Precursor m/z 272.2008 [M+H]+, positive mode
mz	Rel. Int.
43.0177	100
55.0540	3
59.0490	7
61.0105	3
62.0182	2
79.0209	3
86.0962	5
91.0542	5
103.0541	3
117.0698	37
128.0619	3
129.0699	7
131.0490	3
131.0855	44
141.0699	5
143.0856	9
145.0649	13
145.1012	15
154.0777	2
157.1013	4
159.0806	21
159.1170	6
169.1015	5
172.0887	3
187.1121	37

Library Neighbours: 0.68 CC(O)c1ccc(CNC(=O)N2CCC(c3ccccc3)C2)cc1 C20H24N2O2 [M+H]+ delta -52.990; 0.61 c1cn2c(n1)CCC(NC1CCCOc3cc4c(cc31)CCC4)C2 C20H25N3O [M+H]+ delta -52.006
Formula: C18H25NO
Fragments: 187.1121 C13H15O+, 159.0806 C11H11O+, 131.0855 C10H11+, 117.0698 C9H9+, 43.0177 C2H3O+
Smiles: CC1(CCN2CCCCC2)C(=O)CCc2ccccc21
Name: Nepinalone
Instrument: Orbitrap ID-X
Collision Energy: 60% (normalized)
